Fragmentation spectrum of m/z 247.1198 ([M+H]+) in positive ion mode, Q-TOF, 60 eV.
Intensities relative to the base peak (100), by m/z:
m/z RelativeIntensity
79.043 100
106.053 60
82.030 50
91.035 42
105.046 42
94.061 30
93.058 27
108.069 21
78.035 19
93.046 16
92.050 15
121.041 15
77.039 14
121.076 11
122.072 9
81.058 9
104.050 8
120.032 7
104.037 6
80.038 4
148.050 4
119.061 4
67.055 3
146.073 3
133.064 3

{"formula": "C12H14N4O2", "smiles": "Cc1cc(C(=O)Nc2cccc(N(C)C)n2)on1"}
